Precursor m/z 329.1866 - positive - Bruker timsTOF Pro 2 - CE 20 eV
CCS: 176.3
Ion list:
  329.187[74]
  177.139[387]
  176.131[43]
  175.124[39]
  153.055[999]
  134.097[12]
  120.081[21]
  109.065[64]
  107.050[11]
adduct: [M+H]+
candidate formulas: C12H24N8OS (-0.2 ppm), C19H24N2O3 (+1.9 ppm), C16H31ClF2S (-3.0 ppm), C16H28ClF3O (+3.8 ppm), C15H30ClFO4 (-7.1 ppm); 37 CHNOPSFCl formulas within 10 ppm
formula: C19H24N2O3
fragments: 177.139 C11H17N2+, 153.055 C8H9O3+, 109.065 C7H9O+
smiles: Cc1cc(C(C)N2CCN(c3ccccc3)C(C)C2)oc1C(=O)O
